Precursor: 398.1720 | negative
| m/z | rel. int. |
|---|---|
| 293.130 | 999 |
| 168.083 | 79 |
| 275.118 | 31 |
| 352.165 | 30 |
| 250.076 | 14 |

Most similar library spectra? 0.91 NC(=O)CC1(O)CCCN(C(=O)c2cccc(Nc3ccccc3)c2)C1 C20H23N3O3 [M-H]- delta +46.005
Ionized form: [M+HCOO]-
Formula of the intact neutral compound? C20H23N3O3
Interpreted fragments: 293.130 C18H17N2O2-, 275.118 C18H15N2O-, 168.083 C12H10N-
What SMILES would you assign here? Cc1cccc(-c2cncc(C(=O)N3CCCC(O)(CC(N)=O)C3)c2)c1
Which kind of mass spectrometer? Bruker timsTOF Pro 2
Energy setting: stepped 20/40/60 eV
Collision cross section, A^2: 191.4
